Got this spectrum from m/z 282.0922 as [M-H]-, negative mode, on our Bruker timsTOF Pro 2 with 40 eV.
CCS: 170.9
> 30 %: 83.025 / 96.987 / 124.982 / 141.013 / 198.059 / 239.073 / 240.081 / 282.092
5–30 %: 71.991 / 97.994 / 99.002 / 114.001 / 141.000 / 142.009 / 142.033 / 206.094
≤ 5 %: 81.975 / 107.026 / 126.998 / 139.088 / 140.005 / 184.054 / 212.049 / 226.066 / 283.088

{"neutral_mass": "283.0991", "precursor_ion": "C12H16N3O3S-", "fragments": "240.081 C10H14N3O2S-, 141.013 C5H5N2OS-, 124.982 C4HN2OS-", "neutral_losses": "C2H2O (ketene) to 240.081", "formula": "C12H17N3O3S", "rdbe": "6", "groups": "amide; alcohol; pyrrolidine; thiazole", "smiles": "CC(=O)Nc1nc(C(=O)N2CCC(O)C2(C)C)cs1"}
